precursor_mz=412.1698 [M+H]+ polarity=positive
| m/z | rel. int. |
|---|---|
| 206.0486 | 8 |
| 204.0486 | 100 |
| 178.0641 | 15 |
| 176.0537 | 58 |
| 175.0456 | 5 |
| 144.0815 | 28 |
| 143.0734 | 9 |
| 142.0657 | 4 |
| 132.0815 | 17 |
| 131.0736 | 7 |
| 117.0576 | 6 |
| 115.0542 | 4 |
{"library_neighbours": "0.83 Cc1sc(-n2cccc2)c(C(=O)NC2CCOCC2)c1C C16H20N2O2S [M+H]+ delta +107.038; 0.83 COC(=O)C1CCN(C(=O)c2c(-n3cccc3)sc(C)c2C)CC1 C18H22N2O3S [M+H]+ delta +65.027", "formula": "C22H25N3O3S", "fragments": "204.0486 C11H10NOS+, 176.0537 C10H10NS+, 175.0456 C10H9NS+, 117.0576 C8H7N+", "smiles": "CCN(CC(=O)Nc1cccc(OC)c1)C(=O)c1sc2nc(C)cc(C)c2c1C", "name": "2-(N-ethyl-1-{3,4,6-trimethylthieno[2,3-b]pyridin-2-yl}formamido)-N-(3-methoxyphenyl)acetamide", "instrument": "Bruker timsTOF Pro 2", "collision_energy": "60 eV", "ccs": "199.3"}
